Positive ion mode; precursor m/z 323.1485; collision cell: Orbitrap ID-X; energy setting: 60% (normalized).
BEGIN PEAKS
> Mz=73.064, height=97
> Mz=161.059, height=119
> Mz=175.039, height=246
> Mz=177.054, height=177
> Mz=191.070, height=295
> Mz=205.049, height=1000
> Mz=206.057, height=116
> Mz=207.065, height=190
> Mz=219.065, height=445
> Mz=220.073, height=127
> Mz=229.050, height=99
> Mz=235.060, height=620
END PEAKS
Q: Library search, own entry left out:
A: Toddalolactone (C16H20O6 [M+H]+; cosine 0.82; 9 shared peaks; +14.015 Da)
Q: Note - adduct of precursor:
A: [M+H]+
Q: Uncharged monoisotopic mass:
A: 322.1416
Q: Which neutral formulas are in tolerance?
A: C11H15FN10O (-0.7 ppm), C17H22O6 (-1.3 ppm), C12H23ClN4O4 (+1.4 ppm), C13H18F4N4O (-1.4 ppm), C13H19ClN8 (-2.8 ppm); 19 CHNOPSFCl formulas within 5 ppm
Q: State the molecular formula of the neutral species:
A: C17H22O6
Q: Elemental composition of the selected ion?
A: C17H23O6+
Q: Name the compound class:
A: Phenylpropanoids and polyketides > Coumarins and derivatives
Q: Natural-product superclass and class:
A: Shikimates and Phenylpropanoids > Coumarins
Q: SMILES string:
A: o1c(=O)ccc2c(OC)c(CC(O)C(C)(C)OC)c(OC)cc12
Q: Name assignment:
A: 6-[(2S)-2-hydroxy-3-methoxy-3-methylbutyl]-5,7-dimethoxychromen-2-one
Q: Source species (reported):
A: Toddalia asiatica
